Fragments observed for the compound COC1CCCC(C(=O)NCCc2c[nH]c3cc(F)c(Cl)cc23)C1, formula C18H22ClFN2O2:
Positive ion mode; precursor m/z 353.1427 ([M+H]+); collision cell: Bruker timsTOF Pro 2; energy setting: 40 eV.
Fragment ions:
+++ [30-100%]: 81.0702 [C6H9+] 161.0640 [C10H8FN+] 196.0329 [C10H8ClFN+] | ++ [5-30%]: 79.0547 [C6H7+] 109.0654 126.0918 [C7H12NO+] | + [0-5%]: 83.0858 [C6H11+]
CCS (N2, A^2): 179.2
